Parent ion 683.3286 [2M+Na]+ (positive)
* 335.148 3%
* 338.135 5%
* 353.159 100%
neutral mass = 330.1692
formula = C17H22N4O3
fragments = 353.159 C17H22N4NaO3+
instrument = Bruker timsTOF Pro 2
collision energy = 60 eV
ccs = 241.1
